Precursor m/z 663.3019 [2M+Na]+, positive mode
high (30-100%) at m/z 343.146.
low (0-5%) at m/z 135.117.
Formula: C17H24N2O2S
Precursor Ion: C34H48N4NaO4S2+
Smiles: Cc1cc(NC(=O)C(C)SC23CC4CC(CC(C4)C2)C3)no1
Instrument: Bruker timsTOF Pro 2
Collision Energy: 60 eV
Ccs: 266.8
